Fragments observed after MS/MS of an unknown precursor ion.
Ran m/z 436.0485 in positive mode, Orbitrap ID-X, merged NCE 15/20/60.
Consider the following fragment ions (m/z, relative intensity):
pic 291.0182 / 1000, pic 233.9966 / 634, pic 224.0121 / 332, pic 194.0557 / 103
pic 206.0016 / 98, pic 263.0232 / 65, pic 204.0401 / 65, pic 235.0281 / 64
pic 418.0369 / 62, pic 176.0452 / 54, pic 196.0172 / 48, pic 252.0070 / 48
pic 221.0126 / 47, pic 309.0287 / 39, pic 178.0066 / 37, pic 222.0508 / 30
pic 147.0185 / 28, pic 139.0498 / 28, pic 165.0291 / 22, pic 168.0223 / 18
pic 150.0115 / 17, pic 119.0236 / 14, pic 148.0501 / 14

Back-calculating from [M+H]+, 436.0485 - 1.0073 yields a neutral mass of 435.0412 Da.
150 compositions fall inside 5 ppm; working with C17H14ClN5O5S (+1.9 ppm; RDBE 13).
Main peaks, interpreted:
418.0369 C17H13ClN5O4S+, loss of water (H2O)
291.0182 C11H7N4O4S+, loss of C6H8ClNO
263.0232 C10H7N4O3S+, loss of C7H8ClNO2
235.0281 C9H7N4O2S+, loss of C8H8ClNO3
233.9966 C9H4N3O3S+, loss of C8H11ClN2O2
206.0016 C8H4N3O2S+, loss of C9H11ClN2O3
204.0401 C9H6N3O3+, loss of C8H9ClN2O2S
Annotation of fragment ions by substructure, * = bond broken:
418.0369 *C(=O)CCc1nc2c(=O)[nH]c(SCC(=O)Nc3cccc(Cl)c3)nc2[nH]c1=O
291.0182 *C(=O)CCc1nc2c(=O)[nH]c(SCC(*)=O)nc2[nH]c1=O
235.0281 *CCc1nc2c(=O)[nH]c(SC*)nc2[nH]c1=O
These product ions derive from O=C(O)CCc1nc2c(=O)[nH]c(SCC(=O)Nc3cccc(Cl)c3)nc2[nH]c1=O, molecular formula C17H14ClN5O5S.
